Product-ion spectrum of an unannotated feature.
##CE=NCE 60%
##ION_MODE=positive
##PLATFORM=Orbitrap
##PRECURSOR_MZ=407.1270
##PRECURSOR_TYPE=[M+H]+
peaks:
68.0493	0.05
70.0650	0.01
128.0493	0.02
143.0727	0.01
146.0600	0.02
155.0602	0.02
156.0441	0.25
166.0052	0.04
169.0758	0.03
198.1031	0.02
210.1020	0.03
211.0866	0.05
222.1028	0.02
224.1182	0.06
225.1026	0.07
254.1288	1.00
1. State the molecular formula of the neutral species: C22H19ClN4O2
2. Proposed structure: CN(C(=O)c1ccc2ncccc2c1)C1CN(Cc2noc3ccc(Cl)cc23)C1
